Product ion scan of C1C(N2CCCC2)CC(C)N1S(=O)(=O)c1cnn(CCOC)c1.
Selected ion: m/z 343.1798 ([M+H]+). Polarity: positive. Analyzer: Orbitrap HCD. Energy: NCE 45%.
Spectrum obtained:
(112.0992 100) | (111.0914 96) | (189.0329 28) | (138.1275 13) | (207.0438 9) | (98.0961 6) | (84.0804 5) | (97.0883 4)
